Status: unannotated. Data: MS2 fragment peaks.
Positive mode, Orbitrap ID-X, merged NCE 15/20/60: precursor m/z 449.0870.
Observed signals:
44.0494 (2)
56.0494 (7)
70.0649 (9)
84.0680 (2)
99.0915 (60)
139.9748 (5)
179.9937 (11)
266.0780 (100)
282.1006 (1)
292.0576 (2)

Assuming [M+H]+, what neutral mass results? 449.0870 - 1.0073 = 448.0797 Da.
Mass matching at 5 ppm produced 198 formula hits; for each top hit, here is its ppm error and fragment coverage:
C16H18ClFN4O8 0.0 ppm, 100%
C11H14F5N8O4P +0.3 ppm, 100%
C15H18F2N6O4S2 -0.4 ppm, 100%
C15H18FN4O9P +0.4 ppm, 100%
C20H21ClN4O2S2 +0.6 ppm, 100%
The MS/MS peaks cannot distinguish C20H21ClN4O2S2 from C16H18ClFN4O8. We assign C20H21ClN4O2S2 (+0.6 ppm error, RDBE 12).
Fragment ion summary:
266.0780 C12H16N3S2+, loss of C8H6ClNO2
179.9937 C8H6NS2+, loss of C12H16ClN3O2
99.0915 C5H11N2+, loss of C15H11ClN2O2S2
70.0649 C4H8N+, loss of C16H14ClN3O2S2
56.0494 C3H6N+, loss of C17H16ClN3O2S2
Substructure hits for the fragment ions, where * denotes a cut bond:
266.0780 *N1CCN(Cc2nc(-c3cccs3)cs2)CC1
179.9937 *Cc1nc(-c2cccs2)cs1
99.0915 *CN1CCN(*)CC1
So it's c1cc(Cl)cc(NC(=O)N2CCN(Cc3nc(-c4cccs4)cs3)CC2)c1OC, which fits C20H21ClN4O2S2.
Some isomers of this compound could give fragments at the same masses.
